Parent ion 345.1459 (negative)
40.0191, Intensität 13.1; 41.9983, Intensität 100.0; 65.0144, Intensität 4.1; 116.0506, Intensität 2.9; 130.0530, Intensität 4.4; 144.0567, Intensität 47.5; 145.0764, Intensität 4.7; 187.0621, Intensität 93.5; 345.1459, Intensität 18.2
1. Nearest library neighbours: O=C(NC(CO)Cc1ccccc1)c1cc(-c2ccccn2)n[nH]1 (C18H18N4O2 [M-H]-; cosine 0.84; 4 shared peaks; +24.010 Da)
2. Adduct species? [M-H]-
3. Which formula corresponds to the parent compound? C19H18N6O
4. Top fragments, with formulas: 187.0621 C9H7N4O-; 144.0567 C8H6N3-; 41.9983 CNO-
5. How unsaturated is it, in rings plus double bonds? 14
6. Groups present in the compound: amide, benzene ring, pyridine, imidazole, pyrazole
7. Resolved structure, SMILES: [nH]1nc(-c2ccccn2)cc1C(=O)NCCc1nc2ccccc2n1C
8. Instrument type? Orbitrap ID-X, MSn scans merged into one pseudo-MS2
9. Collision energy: merged NCE 20/30/40/60
